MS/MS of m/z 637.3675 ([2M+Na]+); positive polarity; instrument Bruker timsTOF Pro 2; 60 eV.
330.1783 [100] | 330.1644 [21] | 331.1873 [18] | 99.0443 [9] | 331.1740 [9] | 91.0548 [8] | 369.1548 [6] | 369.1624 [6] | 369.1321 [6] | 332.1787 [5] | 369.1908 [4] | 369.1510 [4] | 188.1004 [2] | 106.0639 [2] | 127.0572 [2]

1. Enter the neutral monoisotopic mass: 307.1896
2. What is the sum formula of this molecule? C16H25N3O3
3. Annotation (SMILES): COC(=O)C1(NC(=O)CCc2ccnn2C)CCCCCC1
4. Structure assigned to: methyl 1-[3-(1-methyl-1H-pyrazol-5-yl)propanamido]cycloheptane-1-carboxylate
